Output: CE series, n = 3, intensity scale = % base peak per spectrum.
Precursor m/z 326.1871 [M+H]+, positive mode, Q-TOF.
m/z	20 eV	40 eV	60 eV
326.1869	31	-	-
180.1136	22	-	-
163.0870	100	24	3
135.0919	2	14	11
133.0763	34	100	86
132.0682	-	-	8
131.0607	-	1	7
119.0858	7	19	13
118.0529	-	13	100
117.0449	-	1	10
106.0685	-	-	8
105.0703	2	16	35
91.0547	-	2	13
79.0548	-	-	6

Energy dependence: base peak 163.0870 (C9H11N2O+) at low CE -> 118.0529 (C7H6N2+) at high CE.
Main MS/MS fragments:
180.1136 C9H14N3O+, 163.0870 C9H11N2O+, 135.0919 C8H11N2+, 133.0763 C8H9N2+, 119.0858 C9H11+, 118.0529 C7H6N2+, 117.0449 C7H5N2+, 105.0703 C8H9+
Which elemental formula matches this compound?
C19H23N3O2
Which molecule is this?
3-(2-methylphenyl)-N-[4-(pyrimidin-2-yl)oxan-4-yl]propanamide
Candidate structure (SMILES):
Cc1ccccc1CCC(=O)NC1(c2ncccn2)CCOCC1
